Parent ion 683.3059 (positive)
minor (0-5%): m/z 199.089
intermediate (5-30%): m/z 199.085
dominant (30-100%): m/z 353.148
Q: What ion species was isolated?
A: [2M+Na]+
Q: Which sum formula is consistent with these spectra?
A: C18H22N2O4
Q: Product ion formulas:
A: 353.148 C18H22N2NaO4+; 199.085 C10H12N2NaO+
Q: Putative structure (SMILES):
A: O=C(CC1(C(=O)O)CCCC1)Nc1ccc(C(=O)NC2CC2)cc1
Q: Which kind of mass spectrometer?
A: Bruker timsTOF Pro 2
Q: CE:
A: 40 eV
Q: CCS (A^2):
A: 260.2
